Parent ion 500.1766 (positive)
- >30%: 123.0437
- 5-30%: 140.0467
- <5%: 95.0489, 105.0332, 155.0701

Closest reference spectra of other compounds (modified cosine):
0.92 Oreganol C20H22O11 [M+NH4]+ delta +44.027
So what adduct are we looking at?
[M+NH4]+
Possible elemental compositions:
C22H26O12 (+0.7 ppm), C18H30F4O6S2 (+1.6 ppm), C15H29ClF2N4O7S (+2.9 ppm), C10H25F6N8O3PS (+3.2 ppm); 197 CHNOPSFCl formulas within 5 ppm
Suggest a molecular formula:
C22H26O12
What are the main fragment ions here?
140.0467 C7H8O3+, 123.0437 C7H7O2+
Assigned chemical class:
Tannins / Hydrolyzable tannins
Give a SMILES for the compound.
COc1cc(C(=O)OCc2ccc(OC3OC(CO)C(O)C(O)C3O)c(O)c2)cc(OC)c1O
Which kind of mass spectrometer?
Orbitrap ID-X
Which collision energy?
NCE 60
